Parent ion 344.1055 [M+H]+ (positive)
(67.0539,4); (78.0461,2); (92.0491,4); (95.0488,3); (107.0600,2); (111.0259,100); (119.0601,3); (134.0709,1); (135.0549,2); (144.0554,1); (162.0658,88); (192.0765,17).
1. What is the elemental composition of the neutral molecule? C17H17N3O3S
2. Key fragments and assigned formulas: 192.0765 C9H10N3O2+, 162.0658 C8H8N3O+, 111.0259 C6H7S+, 92.0491 C6H6N+
3. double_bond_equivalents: 11
4. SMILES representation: Cc1ccc(CCc2nc(-c3cc4c([nH]c3=O)CCOC4)no2)s1
5. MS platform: Orbitrap ID-X
6. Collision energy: 60% (normalized)
